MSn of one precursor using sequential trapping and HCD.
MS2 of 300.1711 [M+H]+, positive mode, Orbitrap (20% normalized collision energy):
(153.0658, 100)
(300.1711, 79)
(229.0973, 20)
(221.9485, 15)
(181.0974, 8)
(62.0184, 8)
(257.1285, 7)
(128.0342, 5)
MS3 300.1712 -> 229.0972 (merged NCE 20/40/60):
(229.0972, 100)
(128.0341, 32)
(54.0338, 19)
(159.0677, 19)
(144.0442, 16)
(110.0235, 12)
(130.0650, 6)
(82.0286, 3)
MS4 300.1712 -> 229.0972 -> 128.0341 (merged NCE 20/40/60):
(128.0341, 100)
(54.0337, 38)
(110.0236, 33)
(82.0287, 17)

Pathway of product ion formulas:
C17H22N3O2+ -(C4H9N)-> C13H13N2O2+
1. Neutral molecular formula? C17H21N3O2
2. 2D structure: CCC1CN(c2ccccc2)CCN1C(=O)c1coc(C)n1
